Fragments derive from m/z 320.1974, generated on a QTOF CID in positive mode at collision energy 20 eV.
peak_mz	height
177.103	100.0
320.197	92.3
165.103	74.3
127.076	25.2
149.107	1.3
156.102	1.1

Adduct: [M+H]+
Formula: C17H25N3O3
Precursor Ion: C17H26N3O3+
Rdbe: 7
Smiles: c1(CNC(=O)CCC2CCCO2)cccnc1N1CCOCC1
